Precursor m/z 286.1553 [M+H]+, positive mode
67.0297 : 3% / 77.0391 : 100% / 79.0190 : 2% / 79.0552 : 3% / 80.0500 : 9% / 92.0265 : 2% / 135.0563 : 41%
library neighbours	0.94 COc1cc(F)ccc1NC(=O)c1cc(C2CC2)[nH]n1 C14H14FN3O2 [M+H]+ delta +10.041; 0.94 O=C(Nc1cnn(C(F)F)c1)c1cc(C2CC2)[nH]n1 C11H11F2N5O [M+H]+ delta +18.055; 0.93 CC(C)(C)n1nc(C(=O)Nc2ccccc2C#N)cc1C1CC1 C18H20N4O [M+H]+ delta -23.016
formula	C16H19N3O2
fragments	135.0563 C7H7N2O+; 80.0500 C5H6N+; 77.0391 C6H5+
diagnostic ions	77.0391 = phenyl
smiles	CCCOc1cccc(NC(=O)c2cc(C3CC3)[nH]n2)c1
instrument	Bruker timsTOF Pro 2
collision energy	60 eV
ccs	175.8
